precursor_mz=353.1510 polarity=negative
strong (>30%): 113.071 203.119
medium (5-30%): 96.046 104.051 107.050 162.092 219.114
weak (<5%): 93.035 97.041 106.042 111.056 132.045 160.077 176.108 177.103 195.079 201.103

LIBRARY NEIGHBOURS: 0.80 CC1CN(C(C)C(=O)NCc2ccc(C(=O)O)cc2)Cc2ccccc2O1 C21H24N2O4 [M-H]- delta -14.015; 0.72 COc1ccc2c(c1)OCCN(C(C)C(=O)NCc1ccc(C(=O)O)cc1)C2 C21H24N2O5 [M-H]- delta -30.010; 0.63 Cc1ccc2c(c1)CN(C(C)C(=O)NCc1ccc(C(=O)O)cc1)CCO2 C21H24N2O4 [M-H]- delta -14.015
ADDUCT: [M-H]-
FORMULA: C20H22N2O4
FRAGMENTS: 203.119 C12H15N2O-, 113.071 C5H9N2O-, 107.050 C7H7O-
SMILES: CC(C(=O)NCc1ccc(C(=O)O)cc1)N1CCOc2ccccc2C1
INSTRUMENT: Bruker timsTOF Pro 2
COLLISION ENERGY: 40 eV
CCS: 188.4
